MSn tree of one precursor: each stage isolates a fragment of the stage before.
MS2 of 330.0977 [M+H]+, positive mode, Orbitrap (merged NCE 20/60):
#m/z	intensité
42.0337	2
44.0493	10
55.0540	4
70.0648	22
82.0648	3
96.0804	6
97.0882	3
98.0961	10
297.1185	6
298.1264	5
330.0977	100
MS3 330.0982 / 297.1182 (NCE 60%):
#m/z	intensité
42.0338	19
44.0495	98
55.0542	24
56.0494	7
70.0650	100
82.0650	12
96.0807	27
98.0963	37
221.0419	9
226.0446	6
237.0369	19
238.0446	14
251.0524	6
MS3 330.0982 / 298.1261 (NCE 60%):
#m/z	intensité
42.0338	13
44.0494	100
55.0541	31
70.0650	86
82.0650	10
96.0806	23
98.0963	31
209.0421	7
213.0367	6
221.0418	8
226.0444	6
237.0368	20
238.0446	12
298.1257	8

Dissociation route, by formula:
C18H20NOS2+, minus HS gives C18H19NOS+
C18H20NOS2+, minus S gives C18H20NOS+
1. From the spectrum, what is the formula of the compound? C18H19NOS2
2. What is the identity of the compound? 7-(1-methyl-4-piperidinyl)thieno[2,3-c][2]benzothiepin-4(9H)-one
3. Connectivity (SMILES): CN1CCC(c2ccc3c(c2)CSc2sccc2C3=O)CC1
